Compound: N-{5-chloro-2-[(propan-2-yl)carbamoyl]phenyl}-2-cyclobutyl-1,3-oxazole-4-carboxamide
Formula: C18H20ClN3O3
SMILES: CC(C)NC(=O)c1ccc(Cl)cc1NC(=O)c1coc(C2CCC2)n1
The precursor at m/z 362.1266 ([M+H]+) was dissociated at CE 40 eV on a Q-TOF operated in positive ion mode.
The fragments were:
(247.0295 999)
(275.0589 237) [C14H12ClN2O2+]
(210.0185 235)
(157.0965 44)
(235.0327 32)
(96.0939 25)
(149.0831 25)
(182.0032 25)
